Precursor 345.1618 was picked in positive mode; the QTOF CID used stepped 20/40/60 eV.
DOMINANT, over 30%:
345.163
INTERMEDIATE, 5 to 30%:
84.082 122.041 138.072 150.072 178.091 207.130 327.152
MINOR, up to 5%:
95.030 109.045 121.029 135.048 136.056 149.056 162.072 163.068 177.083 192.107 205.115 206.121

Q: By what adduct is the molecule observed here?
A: [M+H]+
Q: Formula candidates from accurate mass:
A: C16H28ClF3S (-2.1 ppm), C19H21FN2O3 (+2.6 ppm), C13H22FN6O2P (+5.6 ppm); 63 CHNOPSFCl formulas within 10 ppm
Q: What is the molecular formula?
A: C19H21FN2O3
Q: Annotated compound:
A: 2-{2-[4-(2-fluorophenyl)piperazin-1-yl]ethoxy}benzoic acid
Q: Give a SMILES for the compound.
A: O=C(O)c1ccccc1OCCN1CCN(c2ccccc2F)CC1
